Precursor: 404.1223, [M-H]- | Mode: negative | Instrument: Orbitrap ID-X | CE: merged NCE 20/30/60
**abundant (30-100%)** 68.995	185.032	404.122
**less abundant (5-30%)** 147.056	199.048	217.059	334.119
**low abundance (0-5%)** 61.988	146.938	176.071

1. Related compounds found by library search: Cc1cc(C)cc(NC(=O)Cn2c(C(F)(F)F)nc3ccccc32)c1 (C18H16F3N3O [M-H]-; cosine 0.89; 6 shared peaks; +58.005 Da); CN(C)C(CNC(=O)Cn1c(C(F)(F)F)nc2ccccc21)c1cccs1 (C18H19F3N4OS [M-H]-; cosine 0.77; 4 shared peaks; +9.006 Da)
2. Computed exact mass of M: 405.1300
3. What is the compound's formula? C20H18F3N3O3
4. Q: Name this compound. N-[(3,4-DIHYDRO-2H-1,5-BENZODIOXEPIN-7-YL)METHYL]-2-[2-(TRIFLUOROMETHYL)-1H-1,3-BENZODIAZOL-1-YL]ACETAMIDE
5. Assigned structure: O=C(Cn1c(C(F)(F)F)nc2ccccc21)NCc1ccc2c(c1)OCCCO2
